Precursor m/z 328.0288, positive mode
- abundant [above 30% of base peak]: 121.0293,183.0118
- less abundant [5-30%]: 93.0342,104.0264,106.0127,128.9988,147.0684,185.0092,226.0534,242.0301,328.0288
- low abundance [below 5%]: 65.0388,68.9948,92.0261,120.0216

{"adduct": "[M+H]+", "formula": "C11H12F3NO3S2", "precursor_ion": "C11H13F3NO3S2+", "fragments": "242.0301 C10H12NO2S2+, 226.0534 C10H12NO3S+, 183.0118 C8H7O3S+, 147.0684 C9H9NO+, 106.0127 C3H5FNS+", "rdbe": "5", "smiles": "CS(=O)(=O)c1ccc(C(=O)NCCSC(F)(F)F)cc1", "instrument": "Bruker timsTOF Pro 2", "collision_energy": "20/40/60 eV combined", "ccs": "173.1"}
